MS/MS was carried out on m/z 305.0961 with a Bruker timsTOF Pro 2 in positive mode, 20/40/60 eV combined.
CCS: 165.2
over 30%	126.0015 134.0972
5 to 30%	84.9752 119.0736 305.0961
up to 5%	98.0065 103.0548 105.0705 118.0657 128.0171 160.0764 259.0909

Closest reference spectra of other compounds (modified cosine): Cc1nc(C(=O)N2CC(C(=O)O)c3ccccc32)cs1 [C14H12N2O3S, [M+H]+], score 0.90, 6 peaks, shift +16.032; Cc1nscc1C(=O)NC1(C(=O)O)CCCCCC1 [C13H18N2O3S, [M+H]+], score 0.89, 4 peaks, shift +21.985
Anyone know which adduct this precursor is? [M+H]+
Which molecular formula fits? C15H16N2O3S
Note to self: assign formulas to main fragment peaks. 259.0909 C14H15N2OS+; 134.0972 C9H12N+; 128.0171 C5H6NOS+; 126.0015 C5H4NOS+; 119.0736 C8H9N+; 118.0657 C8H8N+; 98.0065 C4H4NS+
Structural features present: carboxylic acid, amide, benzene ring
Write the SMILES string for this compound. Cc1nscc1C(=O)N(C)C(Cc1ccccc1)C(=O)O
